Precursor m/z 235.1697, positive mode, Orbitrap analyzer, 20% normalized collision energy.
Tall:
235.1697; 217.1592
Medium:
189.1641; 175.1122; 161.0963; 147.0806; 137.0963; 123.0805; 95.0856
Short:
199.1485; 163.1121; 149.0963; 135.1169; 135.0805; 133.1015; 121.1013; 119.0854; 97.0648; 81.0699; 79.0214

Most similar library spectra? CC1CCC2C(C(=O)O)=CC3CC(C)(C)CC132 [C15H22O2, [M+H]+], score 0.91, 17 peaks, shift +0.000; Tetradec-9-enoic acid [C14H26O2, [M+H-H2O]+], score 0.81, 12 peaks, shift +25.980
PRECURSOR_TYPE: [M+H]+
What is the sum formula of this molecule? C15H22O2
Which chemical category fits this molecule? Sesquiterpenoids
Pathway, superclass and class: Terpenoids; Sesquiterpenoids
Chemical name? Isopetasol
Translate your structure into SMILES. C1=C2CCC(O)C(C)C2(C)CC(=C(C)C)C1=O
Predominant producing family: Asteraceae
